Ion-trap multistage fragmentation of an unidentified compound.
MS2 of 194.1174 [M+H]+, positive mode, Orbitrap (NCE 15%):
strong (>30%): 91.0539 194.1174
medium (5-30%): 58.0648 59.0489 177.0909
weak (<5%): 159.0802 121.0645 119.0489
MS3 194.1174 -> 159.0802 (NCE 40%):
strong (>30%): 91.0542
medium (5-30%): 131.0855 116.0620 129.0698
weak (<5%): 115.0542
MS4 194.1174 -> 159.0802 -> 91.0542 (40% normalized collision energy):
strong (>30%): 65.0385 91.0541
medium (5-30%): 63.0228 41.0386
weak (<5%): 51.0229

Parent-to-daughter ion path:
C11H16NO2+ -(H5NO)-> C11H11O+ -(C4H4O)-> C7H7+
Formula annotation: C11H15NO2
Suggested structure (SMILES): CC(C)(C(=O)O)C(N)c1ccccc1
Compound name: 3-amino-2,2-dimethyl-3-phenylpropanoic acid
